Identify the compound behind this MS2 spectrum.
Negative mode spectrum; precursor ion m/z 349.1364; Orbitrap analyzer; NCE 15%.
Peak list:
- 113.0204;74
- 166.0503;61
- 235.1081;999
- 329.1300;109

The [M-H]- assignment implies a neutral mass of 349.1364 + 1.0073 = 350.1437 Da.
Mass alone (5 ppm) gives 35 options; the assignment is C18H20F2N2O3, error -1.5 ppm, RDBE 9.
Explaining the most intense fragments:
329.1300 C18H18FN2O3-, loss of hydrogen fluoride (FH)
235.1081 C12H15N2O3-, loss of C6H4F2
113.0204 C6H3F2-, loss of C12H16N2O3
Note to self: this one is Fc1cccc(F)c1C(O)C(CC)NC(=O)c1cc(CC)[nH]c(=O)c1, C18H20F2N2O3.
